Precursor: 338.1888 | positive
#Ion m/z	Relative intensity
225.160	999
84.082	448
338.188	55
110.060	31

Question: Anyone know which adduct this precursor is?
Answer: [M+H]+
Question: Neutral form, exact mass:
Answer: 337.1802
Question: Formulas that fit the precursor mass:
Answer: C17H24FN3O3 (+4.0 ppm), C11H25FN7O2P (+7.1 ppm), C16H32ClNO2S (-8.0 ppm), C10H21F2N9O2 (+8.6 ppm); 31 CHNOPSFCl formulas within 10 ppm
Question: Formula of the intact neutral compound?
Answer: C17H24FN3O3
Question: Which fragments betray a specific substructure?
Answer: 84.082 = tetrahydropyridinium (piperidine type)
Question: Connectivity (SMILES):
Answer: CC1(C)COCC1NC(=O)N1CCC(Oc2ncccc2F)CC1
Question: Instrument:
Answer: Bruker timsTOF Pro 2
Question: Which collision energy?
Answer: 20 eV
Question: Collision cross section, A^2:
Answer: 180.9
